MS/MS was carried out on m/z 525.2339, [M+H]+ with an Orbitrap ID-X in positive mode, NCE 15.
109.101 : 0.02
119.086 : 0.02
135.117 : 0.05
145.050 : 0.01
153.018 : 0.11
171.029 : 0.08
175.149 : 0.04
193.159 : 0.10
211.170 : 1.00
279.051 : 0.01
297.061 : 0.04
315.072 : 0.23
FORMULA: C26H36O11
CLASS: Lipids and lipid-like molecules > Fatty Acyls > Fatty acyl glycosides
GROUPS: ester, ketone, phenol, alcohol, glycoside, benzene ring
SMILES: CC1=CC(=O)CC(C)(C)C1CCC(C)OC1OC(COC(=O)c2cc(O)c(O)c(O)c2)C(O)C(O)C1O
